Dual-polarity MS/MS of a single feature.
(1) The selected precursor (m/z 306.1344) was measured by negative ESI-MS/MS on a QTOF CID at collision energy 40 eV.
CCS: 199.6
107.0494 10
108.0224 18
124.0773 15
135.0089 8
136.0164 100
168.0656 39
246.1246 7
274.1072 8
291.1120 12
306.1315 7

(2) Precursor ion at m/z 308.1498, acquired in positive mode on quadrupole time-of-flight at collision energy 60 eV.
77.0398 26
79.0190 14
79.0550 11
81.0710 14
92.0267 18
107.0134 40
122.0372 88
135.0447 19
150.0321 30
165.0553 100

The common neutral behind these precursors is 307.1417 from 306.1344 as [M-H]-, 307.1425 from 308.1498 as [M+H]+.
formula	C16H21NO5
fragments	from the [M+H]+ precursor, 165.0553 C9H9O3+, 135.0447 C8H7O2+, 122.0372 C7H6O2+, 92.0267 C6H4O+, 77.0398 C6H5+
smiles	COc1ccc(C(=O)NC2CCC(C(=O)O)CC2)c(OC)c1
